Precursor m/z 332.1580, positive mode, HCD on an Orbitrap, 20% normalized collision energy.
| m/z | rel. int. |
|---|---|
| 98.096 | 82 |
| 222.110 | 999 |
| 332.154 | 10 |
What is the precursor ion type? [M+H]+
Based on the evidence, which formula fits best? C15H20F3N3O2
What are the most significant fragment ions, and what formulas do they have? 222.110 C10H15F3NO+; 98.096 C6H12N+
In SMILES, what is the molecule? Cc1cnc(OCC2CCCN(C(=O)CCC(F)(F)F)C2)nc1
